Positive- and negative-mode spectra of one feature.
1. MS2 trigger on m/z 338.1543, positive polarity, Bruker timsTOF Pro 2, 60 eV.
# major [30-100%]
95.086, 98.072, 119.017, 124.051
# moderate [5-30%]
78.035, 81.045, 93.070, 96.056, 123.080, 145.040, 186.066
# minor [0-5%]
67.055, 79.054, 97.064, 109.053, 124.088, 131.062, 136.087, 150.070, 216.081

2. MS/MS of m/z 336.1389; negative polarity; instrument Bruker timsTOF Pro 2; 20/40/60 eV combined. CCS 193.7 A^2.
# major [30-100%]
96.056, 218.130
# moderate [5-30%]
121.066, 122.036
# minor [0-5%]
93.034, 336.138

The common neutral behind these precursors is 337.1470 from 338.1543 as [M+H]+, 337.1462 from 336.1389 as [M-H]-.
What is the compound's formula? C16H23N3O3S. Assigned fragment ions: from the [M-H]- precursor, 218.130 C12H16N3O-; 122.036 C5H4N3O-; 121.066 C8H9O-; 96.056 C4H6N3-. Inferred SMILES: Cc1cc(NC(=O)CC2=CCCCC2)n(C2CCS(=O)(=O)C2)n1.
